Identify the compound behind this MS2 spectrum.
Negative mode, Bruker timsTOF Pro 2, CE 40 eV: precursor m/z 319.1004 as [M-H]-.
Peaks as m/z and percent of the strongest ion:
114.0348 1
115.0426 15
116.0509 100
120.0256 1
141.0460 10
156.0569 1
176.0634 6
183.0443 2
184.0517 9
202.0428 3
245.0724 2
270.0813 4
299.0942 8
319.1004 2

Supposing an [M-H]- ion, M works out to 319.1004 + 1.0073 = 320.1077 Da.
Candidates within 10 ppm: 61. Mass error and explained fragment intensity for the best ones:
C10H15ClF2N8 +0.2 ppm, 91%
C18H13FN4O +1.1 ppm, 98%
C8H11F3N10O +2.3 ppm, 96%
C15H14F2N4O2 -2.5 ppm, 94%
Assigned: C18H13FN4O; ppm error +1.1; rings + double bonds 14.
Fragment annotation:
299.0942 C18H11N4O-, loss of hydrogen fluoride (FH)
184.0517 C10H6N3O-, loss of C8H6FN
176.0634 C9H7FN3-, loss of C9H5NO
141.0460 C9H5N2-, loss of C9H7FN2O
116.0509 C8H6N-, loss of C10H6FN3O
Formula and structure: C18H13FN4O; O=C(Nc1c[nH]nc1-c1ccccc1F)c1ccc2[nH]ccc2c1
